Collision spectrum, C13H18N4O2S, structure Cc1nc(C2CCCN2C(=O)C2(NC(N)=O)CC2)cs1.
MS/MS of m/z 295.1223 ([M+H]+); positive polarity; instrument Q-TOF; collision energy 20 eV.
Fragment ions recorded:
strong (>30%) | 169.0798 [C8H13N2S+] / 278.0963 [C13H16N3O2S+] / 252.1172 [C12H18N3OS+] / 152.0533 [C8H10NS+] / 234.1065 [C12H16N3S+]
medium (5-30%) | 295.1232 [C13H19N4O2S+] / 235.0907 [C12H15N2OS+]
weak (<5%) | 127.0509 [C5H7N2O2+] / 217.0798 [C12H13N2S+]
